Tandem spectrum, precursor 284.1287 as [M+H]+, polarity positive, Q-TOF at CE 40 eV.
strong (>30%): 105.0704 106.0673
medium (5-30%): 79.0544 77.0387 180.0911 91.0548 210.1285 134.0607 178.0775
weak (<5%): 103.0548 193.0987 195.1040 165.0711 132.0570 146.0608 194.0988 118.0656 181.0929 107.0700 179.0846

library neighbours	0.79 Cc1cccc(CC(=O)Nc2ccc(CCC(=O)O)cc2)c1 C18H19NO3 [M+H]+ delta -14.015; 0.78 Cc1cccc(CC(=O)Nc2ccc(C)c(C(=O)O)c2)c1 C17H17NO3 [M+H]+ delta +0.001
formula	C17H17NO3
rdbe	10
smiles	Cc1ccc(CC(=O)Nc2cccc(CC(=O)O)c2)cc1
